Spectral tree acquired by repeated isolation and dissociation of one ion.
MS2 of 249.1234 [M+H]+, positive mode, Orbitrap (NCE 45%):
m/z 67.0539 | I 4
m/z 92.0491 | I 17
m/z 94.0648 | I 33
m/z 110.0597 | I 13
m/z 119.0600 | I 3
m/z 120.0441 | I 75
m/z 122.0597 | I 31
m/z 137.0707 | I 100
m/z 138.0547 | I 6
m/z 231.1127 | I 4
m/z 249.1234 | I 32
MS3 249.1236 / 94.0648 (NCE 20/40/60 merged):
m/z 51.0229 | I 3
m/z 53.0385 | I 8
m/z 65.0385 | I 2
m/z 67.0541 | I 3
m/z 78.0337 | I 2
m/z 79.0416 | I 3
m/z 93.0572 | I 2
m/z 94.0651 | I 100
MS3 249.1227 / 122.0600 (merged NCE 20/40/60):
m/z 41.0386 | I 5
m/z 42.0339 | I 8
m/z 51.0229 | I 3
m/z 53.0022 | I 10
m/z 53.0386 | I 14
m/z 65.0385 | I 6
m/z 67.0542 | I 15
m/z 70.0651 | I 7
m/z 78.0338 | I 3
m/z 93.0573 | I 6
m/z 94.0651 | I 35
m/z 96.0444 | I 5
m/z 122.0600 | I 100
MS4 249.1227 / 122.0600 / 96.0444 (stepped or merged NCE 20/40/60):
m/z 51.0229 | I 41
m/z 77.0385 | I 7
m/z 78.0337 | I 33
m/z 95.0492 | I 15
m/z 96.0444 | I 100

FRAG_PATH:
C13H17N2O3+, minus C7H9NO3 gives C6H8N+
C13H17N2O3+, minus C6H9NO2 gives C7H8NO+, minus C2H2 gives C5H6NO+
Formula	C13H16N2O3
Smiles	Cc1ccc(C(=O)NC2CCC(C(=O)O)C2)cn1
